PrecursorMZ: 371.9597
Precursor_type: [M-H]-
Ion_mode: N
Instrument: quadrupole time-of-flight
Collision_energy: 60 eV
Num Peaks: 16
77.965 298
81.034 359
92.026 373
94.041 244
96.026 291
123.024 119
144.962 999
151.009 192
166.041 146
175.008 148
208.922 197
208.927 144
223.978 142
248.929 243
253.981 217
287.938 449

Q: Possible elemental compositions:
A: C14H4ClN5O4S (-0.7 ppm), C11H8Cl2F3N3O2S (+0.9 ppm), C15H5ClF4NO2P (-3.4 ppm), C11H7F4NO5S2 (-8.6 ppm), C8H10ClFN5O3PS2 (+9.3 ppm); 126 CHNOPSFCl formulas within 10 ppm
Q: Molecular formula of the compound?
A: C11H8Cl2F3N3O2S
Q: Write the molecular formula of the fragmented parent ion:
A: C11H7Cl2F3N3O2S-
Q: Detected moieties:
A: sulfonamide; benzene ring; pyrazole; trifluoromethyl; aryl chloride
Q: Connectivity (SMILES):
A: O=S(=O)(Nc1ccn(CC(F)(F)F)n1)c1cccc(Cl)c1Cl
